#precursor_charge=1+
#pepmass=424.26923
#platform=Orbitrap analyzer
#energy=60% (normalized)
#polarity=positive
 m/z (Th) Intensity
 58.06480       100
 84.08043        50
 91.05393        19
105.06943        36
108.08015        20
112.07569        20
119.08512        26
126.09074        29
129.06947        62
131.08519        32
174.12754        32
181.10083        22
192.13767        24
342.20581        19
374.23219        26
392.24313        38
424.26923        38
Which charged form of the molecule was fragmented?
[M+H]+
State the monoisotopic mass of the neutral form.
423.2621
Possible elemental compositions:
C21H39F2NO3S (+0.2 ppm), C23H37NO6 (-0.3 ppm), C19H34ClN9 (-1.5 ppm), C24H41NOS2 (-2.4 ppm), C19H39ClFN5S (+4.9 ppm); 19 CHNOPSFCl formulas within 5 ppm
Neutral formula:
C23H37NO6
What's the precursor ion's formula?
C23H38NO6+
Name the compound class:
Lipids and lipid-like molecules > Prenol lipids
Identity:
Lappaconine
Tentative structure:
CCN1CC2(O)CCC(OC)C34C1C(CC23)C1(O)CC(OC)C2CC4C1(O)C2OC
Which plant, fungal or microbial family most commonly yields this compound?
Ranunculaceae
